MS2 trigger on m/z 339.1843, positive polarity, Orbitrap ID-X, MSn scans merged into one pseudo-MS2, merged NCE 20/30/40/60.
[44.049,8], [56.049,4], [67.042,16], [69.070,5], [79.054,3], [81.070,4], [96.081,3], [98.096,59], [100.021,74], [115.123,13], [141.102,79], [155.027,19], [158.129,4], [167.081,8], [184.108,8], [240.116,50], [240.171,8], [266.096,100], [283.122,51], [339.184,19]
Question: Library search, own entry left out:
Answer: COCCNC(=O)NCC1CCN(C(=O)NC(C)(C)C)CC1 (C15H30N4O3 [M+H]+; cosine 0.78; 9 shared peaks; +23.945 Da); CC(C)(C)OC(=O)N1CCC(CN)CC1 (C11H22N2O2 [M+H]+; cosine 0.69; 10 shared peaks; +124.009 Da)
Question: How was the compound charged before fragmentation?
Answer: [M+H]+
Question: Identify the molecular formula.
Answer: C16H26N4O2S
Question: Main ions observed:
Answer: 283.122 C12H19N4O2S+, 266.096 C12H16N3O2S+, 141.102 C7H13N2O+, 100.021 C4H6NS+, 98.096 C6H12N+
Question: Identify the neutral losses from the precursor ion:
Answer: C4H8 (butene) to 283.122
Question: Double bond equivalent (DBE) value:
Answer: 6
Question: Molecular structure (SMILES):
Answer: CC(C)(C)NC(=O)N1CCC(CNC(=O)Nc2cccs2)CC1
